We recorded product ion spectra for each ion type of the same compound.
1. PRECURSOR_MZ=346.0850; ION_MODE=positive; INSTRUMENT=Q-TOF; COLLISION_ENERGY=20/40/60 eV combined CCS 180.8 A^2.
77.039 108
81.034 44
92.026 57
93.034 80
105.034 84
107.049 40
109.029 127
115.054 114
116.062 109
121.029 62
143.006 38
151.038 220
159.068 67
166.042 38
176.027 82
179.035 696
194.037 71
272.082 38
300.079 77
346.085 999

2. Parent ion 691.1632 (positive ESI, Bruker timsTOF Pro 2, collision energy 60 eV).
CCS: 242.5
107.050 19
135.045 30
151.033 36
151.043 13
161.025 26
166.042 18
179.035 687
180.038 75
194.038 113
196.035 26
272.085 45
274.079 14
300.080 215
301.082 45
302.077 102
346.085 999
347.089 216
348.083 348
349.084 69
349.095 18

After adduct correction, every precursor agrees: 345.0777 from 346.0850 as [M+H]+, 345.0780 from 691.1632 as [2M+H]+.
Q: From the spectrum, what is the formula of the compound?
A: C18H16ClNO4
Q: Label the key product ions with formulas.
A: from the [M+H]+ precursor, 179.035 C9H7O4+, 151.038 C8H7O3+, 116.062 C9H8+, 115.054 C9H7+, 77.039 C6H5+
Q: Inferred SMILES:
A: O=C(O)COc1cccc(C(=O)N2CCc3c(Cl)cccc3C2)c1
